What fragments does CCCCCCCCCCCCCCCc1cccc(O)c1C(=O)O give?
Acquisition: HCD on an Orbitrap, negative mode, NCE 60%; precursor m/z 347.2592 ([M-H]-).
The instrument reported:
# Peak m/z;Relative intensity (%);ion
92.0261;10.7;C6H4O-
106.0419;64.5;C7H6O-
119.0497;16.1;C8H7O-
121.0291;34.2;C7H5O2-
303.2681;100.0;C21H35O-
